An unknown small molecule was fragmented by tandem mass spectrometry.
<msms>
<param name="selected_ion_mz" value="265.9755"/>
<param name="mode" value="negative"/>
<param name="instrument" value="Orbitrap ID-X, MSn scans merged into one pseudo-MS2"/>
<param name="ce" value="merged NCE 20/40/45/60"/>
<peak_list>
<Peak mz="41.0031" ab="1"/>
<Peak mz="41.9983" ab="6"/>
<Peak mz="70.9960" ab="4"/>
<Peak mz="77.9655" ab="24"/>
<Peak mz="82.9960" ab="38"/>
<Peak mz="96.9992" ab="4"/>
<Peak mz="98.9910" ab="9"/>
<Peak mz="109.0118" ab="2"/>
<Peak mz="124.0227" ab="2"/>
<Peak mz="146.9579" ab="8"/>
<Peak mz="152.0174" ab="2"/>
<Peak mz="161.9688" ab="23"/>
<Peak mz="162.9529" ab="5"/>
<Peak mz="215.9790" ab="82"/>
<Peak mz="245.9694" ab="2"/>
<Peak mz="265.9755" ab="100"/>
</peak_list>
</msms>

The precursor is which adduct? [M-H]-
MONOISOTOPIC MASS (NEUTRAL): 266.9835
Which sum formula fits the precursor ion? C8H6F2NO3S2-
Identify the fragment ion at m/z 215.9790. C7H6NO3S2-
The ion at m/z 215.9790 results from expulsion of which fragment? CF2
Formula: C8H7F2NO3S2
Index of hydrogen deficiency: 5
Output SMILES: O=C(NS(=O)(=O)c1cccs1)C1CC1(F)F
